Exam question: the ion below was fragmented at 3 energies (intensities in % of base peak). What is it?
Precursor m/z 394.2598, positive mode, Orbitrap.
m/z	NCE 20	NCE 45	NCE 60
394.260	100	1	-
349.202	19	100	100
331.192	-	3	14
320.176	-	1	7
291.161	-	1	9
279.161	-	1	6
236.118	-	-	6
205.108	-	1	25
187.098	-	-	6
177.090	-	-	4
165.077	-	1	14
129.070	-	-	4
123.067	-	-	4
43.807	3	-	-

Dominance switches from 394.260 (C23H32N5O+) to 349.202 (C21H25N4O+) across the collision energy range.
Question: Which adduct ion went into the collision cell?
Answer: [M+H]+
Question: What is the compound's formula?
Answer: C23H31N5O
Question: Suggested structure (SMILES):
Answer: CN(C)CC1CC(O)CN1c1cc(N2CCC(=Cc3ccccc3)CC2)ncn1
